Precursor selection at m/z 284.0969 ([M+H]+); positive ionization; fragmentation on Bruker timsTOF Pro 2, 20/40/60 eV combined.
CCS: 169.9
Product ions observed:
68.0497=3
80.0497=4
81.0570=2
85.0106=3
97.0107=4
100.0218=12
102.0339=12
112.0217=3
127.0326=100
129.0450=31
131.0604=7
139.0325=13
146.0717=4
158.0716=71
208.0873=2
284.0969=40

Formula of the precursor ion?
C14H14N5S+
What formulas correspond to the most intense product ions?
158.0716 C9H8N3+, 146.0717 C8H8N3+, 139.0325 C6H7N2S+, 131.0604 C8H7N2+, 129.0450 C8H5N2+, 127.0326 C5H7N2S+
Provide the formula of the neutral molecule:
C14H13N5S
What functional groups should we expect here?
aniline nitrogen, benzene ring, thiazole
Structure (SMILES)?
Nc1nc2c(s1)CN(c1cnc3ccccc3n1)CC2
